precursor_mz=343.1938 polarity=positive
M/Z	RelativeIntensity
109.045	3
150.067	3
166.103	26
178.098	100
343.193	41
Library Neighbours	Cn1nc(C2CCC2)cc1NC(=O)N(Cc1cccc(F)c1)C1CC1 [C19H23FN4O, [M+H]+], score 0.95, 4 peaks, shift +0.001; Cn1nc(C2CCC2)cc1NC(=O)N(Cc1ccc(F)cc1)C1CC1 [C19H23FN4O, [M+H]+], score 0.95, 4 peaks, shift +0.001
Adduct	[M+H]+
Formula	C19H23FN4O
Fragments	178.098 C9H12N3O+; 166.103 C10H13FN+; 150.067 C7H8N3O+
Name	3-(3-cyclobutyl-1-methyl-1H-pyrazol-5-yl)-1-cyclopropyl-1-[(2-fluorophenyl)methyl]urea
Smiles	Cn1nc(C2CCC2)cc1NC(=O)N(Cc1ccccc1F)C1CC1
Instrument	Bruker timsTOF Pro 2
Collision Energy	20 eV
Ccs	187.5
